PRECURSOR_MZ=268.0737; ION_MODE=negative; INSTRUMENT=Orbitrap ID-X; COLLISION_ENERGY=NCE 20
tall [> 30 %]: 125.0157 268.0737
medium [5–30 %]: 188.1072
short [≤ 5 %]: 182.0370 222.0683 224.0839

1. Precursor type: [M-H]-
2. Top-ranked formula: C13H16ClNO3
3. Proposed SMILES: CCC(C(=O)O)N(C)C(=O)c1ccc(C)cc1Cl
